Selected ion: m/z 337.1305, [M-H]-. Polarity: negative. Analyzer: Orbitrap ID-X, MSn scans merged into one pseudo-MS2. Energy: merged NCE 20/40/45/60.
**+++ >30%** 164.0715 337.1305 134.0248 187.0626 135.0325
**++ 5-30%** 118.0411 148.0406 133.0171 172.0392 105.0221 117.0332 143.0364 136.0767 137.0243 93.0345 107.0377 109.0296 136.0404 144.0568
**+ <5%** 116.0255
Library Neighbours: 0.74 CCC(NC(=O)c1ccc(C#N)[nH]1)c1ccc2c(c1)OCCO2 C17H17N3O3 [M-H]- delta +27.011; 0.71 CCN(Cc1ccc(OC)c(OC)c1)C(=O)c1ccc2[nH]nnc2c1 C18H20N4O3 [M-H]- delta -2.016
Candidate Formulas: C18H18N4O3 (-0.3 ppm), C17H26Cl2F2 (-0.6 ppm), C12H23ClF4N2O2 (-1.9 ppm); 27 CHNOPSFCl formulas within 5 ppm
Formula: C18H18N4O3
Fragments: 187.0626 C9H7N4O-, 164.0715 C9H10NO2-, 118.0411 C6H4N3-
Groups: amide; benzene ring; pyridine; imidazole
Smiles: N(CC)(Cc1ccc2c(c1)OCCO2)C(=O)c1cnc2nc[nH]c2c1
